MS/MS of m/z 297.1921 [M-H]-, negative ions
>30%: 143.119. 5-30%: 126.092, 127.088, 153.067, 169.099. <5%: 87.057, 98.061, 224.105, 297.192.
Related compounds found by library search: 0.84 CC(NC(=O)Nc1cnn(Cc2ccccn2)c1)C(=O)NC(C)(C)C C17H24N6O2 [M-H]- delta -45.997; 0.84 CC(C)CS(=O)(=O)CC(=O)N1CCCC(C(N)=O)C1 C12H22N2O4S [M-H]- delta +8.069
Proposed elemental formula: C14H26N4O3
Which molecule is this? N-(butan-2-yl)-2-({[2-(cyclopropylformamido)ethyl]carbamoyl}amino)propanamide
Proposed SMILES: C(C)C(C)NC(=O)C(C)NC(=O)NCCNC(=O)C1CC1
Which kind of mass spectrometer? Bruker timsTOF Pro 2
CE: 20/40/60 eV combined
CCS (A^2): 172.8
